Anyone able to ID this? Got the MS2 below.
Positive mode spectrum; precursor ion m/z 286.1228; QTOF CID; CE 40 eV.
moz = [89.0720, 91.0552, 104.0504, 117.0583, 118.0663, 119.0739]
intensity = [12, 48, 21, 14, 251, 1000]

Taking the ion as [M+H]+, the neutral mass is 286.1228 - 1.0073 = 285.1155 Da.
Accurate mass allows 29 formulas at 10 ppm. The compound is C12H19N3O3S (+2.8 ppm, 5 rings plus double bonds).
Major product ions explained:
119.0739 C8H9N+, loss of C4H11N2O3S
118.0663 C8H8N+, loss of C4H12N2O3S
91.0552 C7H7+, loss of C5H13N3O3S; benzyl/tropylium
Answer: C12H19N3O3S, C(C)(NC(=O)NCC)c1ccccc1NS(C)(=O)=O
